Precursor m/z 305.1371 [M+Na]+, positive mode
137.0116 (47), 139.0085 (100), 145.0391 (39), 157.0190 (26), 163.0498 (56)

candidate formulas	C16H18N4O (-0.6 ppm), C13H27FOS2 (-3.0 ppm), C11H18F4N4 (+4.0 ppm), C9H15FN10 (+4.8 ppm); 11 CHNOPSFCl formulas within 5 ppm
formula	C16H18N4O
smiles	CN(C)c1cccc(C(=O)Nc2nccnc2C2CC2)c1
instrument	Orbitrap ID-X
collision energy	NCE 60%
